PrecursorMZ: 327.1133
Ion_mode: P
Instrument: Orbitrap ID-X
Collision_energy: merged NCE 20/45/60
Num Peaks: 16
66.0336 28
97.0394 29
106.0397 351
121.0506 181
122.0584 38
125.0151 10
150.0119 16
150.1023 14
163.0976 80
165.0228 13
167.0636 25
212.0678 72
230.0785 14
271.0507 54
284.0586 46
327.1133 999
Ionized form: [M+H]+. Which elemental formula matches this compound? C14H14N8S. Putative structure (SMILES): CC(C)Cc1cc(-c2nn3c(-c4cnccn4)nnc3s2)n[nH]1.
